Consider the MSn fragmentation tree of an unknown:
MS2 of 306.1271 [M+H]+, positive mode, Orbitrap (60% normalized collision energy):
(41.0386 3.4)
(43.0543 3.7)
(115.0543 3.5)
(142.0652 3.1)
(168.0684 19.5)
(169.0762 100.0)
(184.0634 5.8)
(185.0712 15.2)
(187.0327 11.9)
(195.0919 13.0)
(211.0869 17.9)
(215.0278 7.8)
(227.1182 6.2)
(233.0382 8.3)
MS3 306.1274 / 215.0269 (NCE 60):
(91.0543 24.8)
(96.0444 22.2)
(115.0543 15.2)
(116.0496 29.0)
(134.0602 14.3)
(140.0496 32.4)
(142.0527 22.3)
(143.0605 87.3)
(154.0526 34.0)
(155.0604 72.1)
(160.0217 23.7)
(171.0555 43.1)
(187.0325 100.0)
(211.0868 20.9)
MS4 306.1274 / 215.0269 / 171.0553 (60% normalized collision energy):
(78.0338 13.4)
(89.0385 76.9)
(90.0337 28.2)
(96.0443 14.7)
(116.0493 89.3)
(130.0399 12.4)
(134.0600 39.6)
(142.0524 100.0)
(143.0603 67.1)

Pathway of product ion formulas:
C15H20N3O2S+, minus C4H13NO gives C11H7N2OS+, minus CS gives C10H7N2O+
1. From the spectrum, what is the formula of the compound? C15H19N3O2S
2. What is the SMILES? CNS(=O)(=O)c1cccnc1Nc1cccc(C(C)C)c1
